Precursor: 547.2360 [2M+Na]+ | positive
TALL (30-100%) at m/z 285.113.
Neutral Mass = 262.1230
Formula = C13H15FN4O
Instrument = Bruker timsTOF Pro 2
Collision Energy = 40 eV
Ccs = 223.4
